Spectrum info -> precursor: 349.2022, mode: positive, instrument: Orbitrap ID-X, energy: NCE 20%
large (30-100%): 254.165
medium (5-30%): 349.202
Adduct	[M+H]+
Candidate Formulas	C21H24N4O (-0.3 ppm), C11H22F2N10O (+0.9 ppm), C14H21FN10 (+4.2 ppm); 17 CHNOPSFCl formulas within 5 ppm
Formula	C21H24N4O
Fragments	254.165 C16H20N3+
Smiles	Cc1cc(C)c2ccc(N3CCCC(COc4ccncc4)C3)nc2n1
Name	2,4-dimethyl-7-{3-[(pyridin-4-yloxy)methyl]piperidin-1-yl}-1,8-naphthyridine
